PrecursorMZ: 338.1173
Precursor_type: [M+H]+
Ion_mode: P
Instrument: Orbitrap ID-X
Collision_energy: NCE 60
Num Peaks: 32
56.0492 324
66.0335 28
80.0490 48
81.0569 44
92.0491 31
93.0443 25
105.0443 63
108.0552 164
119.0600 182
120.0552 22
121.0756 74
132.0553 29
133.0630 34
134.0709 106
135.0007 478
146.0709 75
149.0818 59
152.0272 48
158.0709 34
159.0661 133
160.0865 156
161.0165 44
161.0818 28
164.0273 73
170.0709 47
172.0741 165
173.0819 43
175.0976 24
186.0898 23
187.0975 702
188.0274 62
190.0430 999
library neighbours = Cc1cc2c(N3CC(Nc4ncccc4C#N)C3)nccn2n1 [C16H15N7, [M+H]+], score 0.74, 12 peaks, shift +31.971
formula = C16H15N7S
name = N-{5-methylpyrazolo[1,5-a]pyrimidin-7-yl}-1-{thieno[3,2-d]pyrimidin-4-yl}azetidin-3-amine
smiles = n12nccc1nc(C)cc2NC1CN(c2ncnc3ccsc23)C1
